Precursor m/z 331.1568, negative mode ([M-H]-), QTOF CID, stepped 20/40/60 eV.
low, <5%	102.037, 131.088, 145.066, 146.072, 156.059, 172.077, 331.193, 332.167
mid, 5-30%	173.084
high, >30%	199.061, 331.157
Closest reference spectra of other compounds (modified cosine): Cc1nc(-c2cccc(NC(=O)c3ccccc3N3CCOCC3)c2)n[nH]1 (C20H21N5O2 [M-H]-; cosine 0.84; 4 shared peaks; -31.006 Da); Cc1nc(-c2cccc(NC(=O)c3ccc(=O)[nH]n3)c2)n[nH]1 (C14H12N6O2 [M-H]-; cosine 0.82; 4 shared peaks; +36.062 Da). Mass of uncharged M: 332.1637. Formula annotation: C20H20N4O. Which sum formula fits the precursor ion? C20H19N4O-. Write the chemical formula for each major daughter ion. 199.061 C10H7N4O-; 173.084 C9H9N4-; 172.077 C11H10NO-; 156.059 C9H6N3-; 145.066 C10H9O-. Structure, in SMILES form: c1cccc(C)c1C1(C(=O)Nc2cccc(-c3n[nH]c(C)n3)c2)CC1.
